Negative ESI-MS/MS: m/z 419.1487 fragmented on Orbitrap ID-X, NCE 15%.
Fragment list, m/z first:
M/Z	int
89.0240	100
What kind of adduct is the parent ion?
[M+Cl]-
What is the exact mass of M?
384.1798
From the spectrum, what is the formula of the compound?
C20H24N4O4
Determine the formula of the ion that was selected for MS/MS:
C20H24ClN4O4-
SMILES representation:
O=C(NCC1CC1)C1CCCN(C(=O)Cn2nc(-c3ccccc3)oc2=O)C1
